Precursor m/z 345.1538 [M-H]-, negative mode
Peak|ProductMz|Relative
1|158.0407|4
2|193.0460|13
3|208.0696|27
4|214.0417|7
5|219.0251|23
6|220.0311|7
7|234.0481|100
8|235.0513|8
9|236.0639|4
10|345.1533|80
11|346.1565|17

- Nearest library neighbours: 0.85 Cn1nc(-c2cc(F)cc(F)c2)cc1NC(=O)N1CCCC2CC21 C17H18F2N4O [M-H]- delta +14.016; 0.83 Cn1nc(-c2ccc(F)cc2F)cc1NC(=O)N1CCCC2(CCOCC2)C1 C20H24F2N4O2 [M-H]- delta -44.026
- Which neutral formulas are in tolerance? C18H20F2N4O (+1.6 ppm), C11H27ClN4O6 (-2.4 ppm), C12H22F4N4O3 (-5.0 ppm), C13H29ClFN2O3P (+6.5 ppm), C16H28ClN2O2P (+9.8 ppm); 58 CHNOPSFCl formulas within 10 ppm
- Which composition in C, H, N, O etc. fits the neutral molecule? C18H20F2N4O
- Key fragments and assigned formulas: 236.0639 C11H8F2N3O-, 234.0481 C11H6F2N3O-, 214.0417 C11H5FN3O-, 208.0696 C10H8F2N3-, 158.0407 C10H5FN-
- Molecular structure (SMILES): Cn1nc(-c2ccc(F)cc2F)cc1NC(=O)N1CCCC2(CC2)C1
- Instrument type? Bruker timsTOF Pro 2
- CE: 40 eV
- CCS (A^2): 188.2
